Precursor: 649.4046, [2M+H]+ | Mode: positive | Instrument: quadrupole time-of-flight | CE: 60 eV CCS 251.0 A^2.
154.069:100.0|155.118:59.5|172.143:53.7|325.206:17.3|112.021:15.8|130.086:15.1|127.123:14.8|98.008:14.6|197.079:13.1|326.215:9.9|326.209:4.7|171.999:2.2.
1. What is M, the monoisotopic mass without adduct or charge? 324.1984
2. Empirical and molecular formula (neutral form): C16H28N4OS
3. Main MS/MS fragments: 172.143 C8H18N3O+; 155.118 C8H15N2O+; 154.069 C8H12NS+
4. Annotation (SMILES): CC(C)Cc1ncc(CNC(=O)N2CCC(CN(C)C)C2)s1
